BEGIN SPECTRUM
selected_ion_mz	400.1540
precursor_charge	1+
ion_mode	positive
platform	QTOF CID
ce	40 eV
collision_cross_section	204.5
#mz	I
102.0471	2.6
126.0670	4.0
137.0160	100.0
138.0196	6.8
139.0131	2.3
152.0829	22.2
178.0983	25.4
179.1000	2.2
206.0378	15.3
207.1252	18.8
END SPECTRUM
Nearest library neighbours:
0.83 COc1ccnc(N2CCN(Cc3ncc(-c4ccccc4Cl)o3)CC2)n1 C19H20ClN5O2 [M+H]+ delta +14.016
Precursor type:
[M+H]+
Which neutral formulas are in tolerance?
C20H22ClN5O2 (+1.3 ppm), C9H25Cl2F2N9O2 (-2.3 ppm), C23H20F3NO2 (+5.3 ppm), C16H28F2NO4PS (+5.6 ppm), C12H23F2N7O4S (-8.3 ppm); 118 CHNOPSFCl formulas within 10 ppm
Which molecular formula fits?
C20H22ClN5O2
Which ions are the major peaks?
206.0378 C11H9ClNO+, 178.0983 C9H12N3O+, 126.0670 C5H8N3O+
Canonical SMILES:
COc1ccnc(N2CCN(Cc3nc(C)c(-c4ccc(Cl)cc4)o3)CC2)n1
